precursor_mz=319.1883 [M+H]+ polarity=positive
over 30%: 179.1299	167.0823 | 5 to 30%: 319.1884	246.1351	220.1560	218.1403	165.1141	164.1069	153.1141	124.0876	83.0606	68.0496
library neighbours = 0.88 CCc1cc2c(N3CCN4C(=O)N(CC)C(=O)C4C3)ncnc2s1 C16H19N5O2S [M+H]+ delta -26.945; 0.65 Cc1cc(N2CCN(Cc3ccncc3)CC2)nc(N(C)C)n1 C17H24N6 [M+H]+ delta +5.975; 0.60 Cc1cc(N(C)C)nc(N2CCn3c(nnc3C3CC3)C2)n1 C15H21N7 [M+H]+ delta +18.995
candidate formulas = C12H23FN6O3 (-1.7 ppm), C15H22N6O2 (+1.9 ppm), C20H27FS (-2.3 ppm), C10H22F4N6O (+6.0 ppm), C13H21F3N6 (+9.6 ppm); 24 CHNOPSFCl formulas within 10 ppm
formula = C15H22N6O2
groups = imide; urea; piperazine
smiles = CCc1nnc(N2CCN3C(=O)N(CC)C(=O)C3C2)nc1CC
instrument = Bruker timsTOF Pro 2
collision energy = 40 eV
ccs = 171.2
